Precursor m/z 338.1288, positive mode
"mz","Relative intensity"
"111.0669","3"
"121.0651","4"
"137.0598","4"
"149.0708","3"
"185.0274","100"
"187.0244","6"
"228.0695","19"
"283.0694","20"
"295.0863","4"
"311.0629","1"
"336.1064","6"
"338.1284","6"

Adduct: [M+H]+
Formula: C14H19N5O3S
Smiles: CCOc1ccc(S(=O)(=O)NC(C)c2nnnn2C2CC2)cc1
Instrument: Bruker timsTOF Pro 2
Collision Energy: 20 eV
Ccs: 179.7
